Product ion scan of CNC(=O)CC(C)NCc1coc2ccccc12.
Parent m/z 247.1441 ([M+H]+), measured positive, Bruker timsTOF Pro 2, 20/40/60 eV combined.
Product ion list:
INTENSE (above 30% of base peak) at m/z 131.050.
MODERATE (5-30%) at m/z 77.039, 103.055.
FAINT (below 5%) at m/z 174.092.
